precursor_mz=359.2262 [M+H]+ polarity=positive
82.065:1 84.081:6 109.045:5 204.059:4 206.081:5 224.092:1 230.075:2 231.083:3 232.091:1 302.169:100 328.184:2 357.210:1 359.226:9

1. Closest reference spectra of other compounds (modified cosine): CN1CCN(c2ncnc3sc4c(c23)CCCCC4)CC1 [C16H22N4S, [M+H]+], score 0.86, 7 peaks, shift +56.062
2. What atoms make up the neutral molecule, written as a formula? C20H30N4S
3. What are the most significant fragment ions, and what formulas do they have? 302.169 C17H24N3S+; 204.059 C10H10N3S+; 84.081 C5H10N+
4. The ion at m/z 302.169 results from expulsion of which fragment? C3H7N
5. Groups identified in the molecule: tertiary amine; piperazine; thiophene; pyrimidine
6. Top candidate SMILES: CCC(C)(C)C1CCc2sc3ncnc(N4CCN(C)CC4)c3c2C1
7. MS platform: Orbitrap ID-X
8. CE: 45% (normalized)
